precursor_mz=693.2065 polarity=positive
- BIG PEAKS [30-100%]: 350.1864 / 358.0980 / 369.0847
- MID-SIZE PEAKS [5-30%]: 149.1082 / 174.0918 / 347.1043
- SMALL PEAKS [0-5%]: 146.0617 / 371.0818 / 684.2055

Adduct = [2M+Na]+
Formula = C16H15F2N3O3
Precursor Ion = C32H30F4N6NaO6+
Groups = lactam, imide, urea, benzene ring, pyrrolidine, aryl fluoride
Smiles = O=C1C(N2C(=O)C3CCCN3C2=O)CCN1c1c(F)cccc1F
Instrument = Bruker timsTOF Pro 2
Collision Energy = stepped 20/40/60 eV
Ccs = 239.1
